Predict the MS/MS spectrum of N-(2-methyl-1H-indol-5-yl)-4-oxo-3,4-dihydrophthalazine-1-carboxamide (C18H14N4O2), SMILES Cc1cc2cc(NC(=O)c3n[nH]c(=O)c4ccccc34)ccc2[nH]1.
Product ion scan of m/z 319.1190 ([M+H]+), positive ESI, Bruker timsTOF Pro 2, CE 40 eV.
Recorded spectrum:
strong (>30%): 130.066 145.040
medium (5-30%): 90.035 117.045 146.084 147.092 173.035
Collision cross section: 176.9
